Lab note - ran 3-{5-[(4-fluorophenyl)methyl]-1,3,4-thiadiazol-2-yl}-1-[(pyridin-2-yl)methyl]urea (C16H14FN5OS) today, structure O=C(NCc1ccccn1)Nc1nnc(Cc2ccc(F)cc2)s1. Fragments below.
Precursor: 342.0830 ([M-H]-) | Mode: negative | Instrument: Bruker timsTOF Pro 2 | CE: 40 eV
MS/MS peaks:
[72.9867,640];[158.0376,22];[166.0133,425];[190.0705,23];[208.0349,999] "C9H7FN3S-"
